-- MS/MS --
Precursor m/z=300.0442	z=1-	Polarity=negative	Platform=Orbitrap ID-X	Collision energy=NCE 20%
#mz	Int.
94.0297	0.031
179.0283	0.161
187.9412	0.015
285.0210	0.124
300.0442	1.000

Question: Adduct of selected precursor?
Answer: [M-H]-
Question: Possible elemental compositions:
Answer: C15H4FN7 (+0.8 ppm), C14H11N3O3S (-2.1 ppm), C8H10F3N3O6 (-2.3 ppm); 26 CHNOPSFCl formulas within 5 ppm
Question: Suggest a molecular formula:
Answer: C14H11N3O3S
Question: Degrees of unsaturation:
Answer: 11
Question: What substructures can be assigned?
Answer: carboxylic acid; methoxy; benzene ring; pyridine; thiazole
Question: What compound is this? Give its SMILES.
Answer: COc1ccc2nc(Nc3ncccc3C(=O)O)sc2c1
